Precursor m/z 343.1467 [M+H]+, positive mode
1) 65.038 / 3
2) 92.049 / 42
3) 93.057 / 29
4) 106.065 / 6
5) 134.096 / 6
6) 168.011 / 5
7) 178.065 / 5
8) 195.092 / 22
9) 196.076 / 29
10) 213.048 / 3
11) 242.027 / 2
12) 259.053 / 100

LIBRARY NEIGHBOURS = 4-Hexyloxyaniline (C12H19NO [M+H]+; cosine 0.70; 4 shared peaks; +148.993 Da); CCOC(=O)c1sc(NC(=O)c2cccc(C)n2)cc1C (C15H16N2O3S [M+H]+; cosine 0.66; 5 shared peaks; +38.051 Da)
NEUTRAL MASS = 342.1402
CANDIDATE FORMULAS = C11H26N4O4S2 (-0.4 ppm), C19H22N2O2S (-2.3 ppm), C11H24ClFN6OS (-3.1 ppm), C13H27ClN2O4S (+4.1 ppm); 34 CHNOPSFCl formulas within 5 ppm
FORMULA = C19H22N2O2S
SMILES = CC(C)c1cccc(C(C)C)c1NC1=NS(=O)(=O)c2ccccc21
INSTRUMENT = Orbitrap ID-X
COLLISION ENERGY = 60% (normalized)
